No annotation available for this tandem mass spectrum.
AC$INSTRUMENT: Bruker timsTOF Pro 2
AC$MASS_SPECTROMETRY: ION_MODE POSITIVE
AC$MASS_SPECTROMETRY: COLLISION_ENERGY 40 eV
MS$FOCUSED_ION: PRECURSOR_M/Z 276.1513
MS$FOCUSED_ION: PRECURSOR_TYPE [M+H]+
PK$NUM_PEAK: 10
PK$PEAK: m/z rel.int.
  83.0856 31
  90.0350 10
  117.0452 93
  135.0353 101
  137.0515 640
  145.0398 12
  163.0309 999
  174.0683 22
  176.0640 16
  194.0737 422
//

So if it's [M+H]+, the molecule itself is 276.1513 - 1.0073 = 275.1440 Da.
Exam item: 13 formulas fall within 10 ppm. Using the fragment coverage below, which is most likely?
C17H22ClN -0.2 ppm, 66%
C12H19F2N3O2 -1.9 ppm, 64%
C15H18FN3O +2.3 ppm, 99%
C15H21N3S -5.8 ppm, 67%
The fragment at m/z 137.0515 argues against C15H21N3S, since only C15H18FN3O gives a fit, namely C7H6FN2+.
C15H18FN3O was retained as the molecular formula: +2.3 ppm, RDBE 8, best fragment agreement.
MS2 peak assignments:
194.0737 C9H9FN3O+, loss of C6H10
163.0309 C8H4FN2O+, loss of C7H15N
137.0515 C7H6FN2+, loss of C8H13NO
135.0353 C7H4FN2+, loss of C8H15NO
117.0452 C7H5N2+, loss of C8H14FNO
83.0856 C6H11+, loss of C9H8FN3O
Taken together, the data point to CN(C(=O)c1ccc2[nH]cnc2c1F)C1(C)CCCC1 (C15H18FN3O).
